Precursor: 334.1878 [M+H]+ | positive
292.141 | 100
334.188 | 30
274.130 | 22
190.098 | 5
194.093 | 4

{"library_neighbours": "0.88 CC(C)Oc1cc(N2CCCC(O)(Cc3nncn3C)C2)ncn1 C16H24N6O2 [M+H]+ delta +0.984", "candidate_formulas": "C16H23N5O3 (+1.3 ppm), C13H24FN5O4 (-2.1 ppm), C11H23F4N5O2 (+5.2 ppm), C10H25F2N5O5 (-5.6 ppm), C16H23F4N3 (-6.9 ppm); 22 CHNOPSFCl formulas within 10 ppm", "formula": "C16H23N5O3", "precursor_ion": "C16H24N5O3+", "fragments": "292.141 C13H18N5O3+; 274.130 C13H16N5O2+; 194.093 C9H12N3O2+; 190.098 C10H12N3O+", "rdbe": "8", "smiles": "Cc1noc(CC2(O)CCCN(c3cc(OC(C)C)ncn3)C2)n1", "name": "3-[(3-methyl-1,2,4-oxadiazol-5-yl)methyl]-1-[6-(propan-2-yloxy)pyrimidin-4-yl]piperidin-3-ol", "instrument": "Bruker timsTOF Pro 2", "collision_energy": "20 eV", "ccs": "178.1"}
